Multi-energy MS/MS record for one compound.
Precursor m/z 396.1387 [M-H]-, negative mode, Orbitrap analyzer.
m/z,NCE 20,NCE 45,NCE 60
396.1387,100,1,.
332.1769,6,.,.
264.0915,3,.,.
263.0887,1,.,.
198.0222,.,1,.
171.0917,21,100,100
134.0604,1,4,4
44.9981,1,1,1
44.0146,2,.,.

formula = C21H23N3O3S
smiles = CC(=O)c1ccc(S(=O)(=O)NCCn2nc(C)c(-c3ccccc3)c2C)cc1
